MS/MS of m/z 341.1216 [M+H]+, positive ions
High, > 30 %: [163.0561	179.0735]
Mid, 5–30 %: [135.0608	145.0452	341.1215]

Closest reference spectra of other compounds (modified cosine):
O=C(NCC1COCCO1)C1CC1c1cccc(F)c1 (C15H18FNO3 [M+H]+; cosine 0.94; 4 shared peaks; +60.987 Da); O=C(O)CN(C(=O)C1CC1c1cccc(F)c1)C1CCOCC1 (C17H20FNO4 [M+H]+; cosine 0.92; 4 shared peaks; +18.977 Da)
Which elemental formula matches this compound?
C18H14F2N4O
Ion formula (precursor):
C18H15F2N4O+
Output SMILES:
[nH]1cnc(-c2c(F)cccc2NC(=O)C2CC2c2ccc(F)cc2)n1
MS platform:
Bruker timsTOF Pro 2
Collision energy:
20 eV
Collision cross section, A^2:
181.8
